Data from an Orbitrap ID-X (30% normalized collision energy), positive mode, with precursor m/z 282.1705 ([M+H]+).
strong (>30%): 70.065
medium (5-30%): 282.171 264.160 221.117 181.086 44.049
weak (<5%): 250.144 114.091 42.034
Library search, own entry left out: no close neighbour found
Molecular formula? C15H23NO4
Name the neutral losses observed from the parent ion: H2O (water) to 264.160
Anyone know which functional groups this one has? alcohol, methoxy, tertiary amine, benzene ring, piperidine
Proposed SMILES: COc1cc(OC)c(C2CCN(C)CC2O)c(OC)c1
Which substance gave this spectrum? 1-methyl-4-(2,4,6-trimethoxyphenyl)piperidin-3-ol
